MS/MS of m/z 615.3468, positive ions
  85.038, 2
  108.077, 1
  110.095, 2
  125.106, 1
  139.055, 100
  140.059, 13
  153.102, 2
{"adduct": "[2M+H]+", "formula": "C16H22FN3O2", "fragments": "139.055 C8H8FO+", "groups": "methoxy, primary amine, urea, benzene ring, pyrrolidine, aryl fluoride", "smiles": "C1C(N)C2(CCC2)CN1C(=O)NCc1ccc(OC)c(F)c1", "instrument": "Bruker timsTOF Pro 2", "collision_energy": "60 eV", "ccs": "237.5"}
